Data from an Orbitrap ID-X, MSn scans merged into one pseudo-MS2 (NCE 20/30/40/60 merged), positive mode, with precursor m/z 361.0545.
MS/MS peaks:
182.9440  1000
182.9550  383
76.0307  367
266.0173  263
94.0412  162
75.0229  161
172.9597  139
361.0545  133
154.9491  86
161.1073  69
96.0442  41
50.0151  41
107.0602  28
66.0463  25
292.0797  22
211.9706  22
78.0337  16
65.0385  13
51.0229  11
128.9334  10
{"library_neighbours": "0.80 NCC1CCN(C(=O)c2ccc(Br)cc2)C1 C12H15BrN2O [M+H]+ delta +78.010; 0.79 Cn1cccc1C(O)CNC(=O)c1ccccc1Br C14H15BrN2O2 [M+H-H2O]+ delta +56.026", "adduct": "[M+H]+", "formula": "C17H17BrN2O2", "precursor_ion": "C17H18BrN2O2+", "fragments": "266.0173 C12H13BrNO+; 182.9440 C7H4BrO+; 161.1073 C10H13N2+; 154.9491 C6H4Br+; 96.0442 C5H6NO+; 94.0412 C6H6O+; 76.0307 C6H4+; 75.0229 C6H3+", "smiles": "O=C(c1ccccc1Br)N1CCC(COc2ccccn2)C1"}
